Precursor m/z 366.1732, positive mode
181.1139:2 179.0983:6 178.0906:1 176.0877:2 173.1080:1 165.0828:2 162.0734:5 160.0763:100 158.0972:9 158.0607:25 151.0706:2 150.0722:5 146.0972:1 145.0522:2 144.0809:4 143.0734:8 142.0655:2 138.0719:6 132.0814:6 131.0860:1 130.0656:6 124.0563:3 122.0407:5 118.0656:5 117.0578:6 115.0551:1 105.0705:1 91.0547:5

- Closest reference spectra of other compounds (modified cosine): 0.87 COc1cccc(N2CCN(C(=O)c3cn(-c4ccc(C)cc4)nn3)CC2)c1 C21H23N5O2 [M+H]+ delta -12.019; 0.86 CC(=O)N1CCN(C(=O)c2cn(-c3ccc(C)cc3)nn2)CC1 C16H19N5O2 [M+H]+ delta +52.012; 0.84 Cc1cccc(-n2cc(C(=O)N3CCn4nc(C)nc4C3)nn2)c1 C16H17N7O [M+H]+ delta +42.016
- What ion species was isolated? [M+H]+
- Deduce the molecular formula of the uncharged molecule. C20H20FN5O
- Top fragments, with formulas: 179.0983 C10H12FN2+; 138.0719 C8H9FN+; 130.0656 C9H8N+
- Double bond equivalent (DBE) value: 13
- Structure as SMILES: Cc1ccc(-n2cc(C(=O)N3CCN(c4ccccc4F)CC3)nn2)cc1
- MS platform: Bruker timsTOF Pro 2
- Collision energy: 40 eV
- CCS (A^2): 195.1
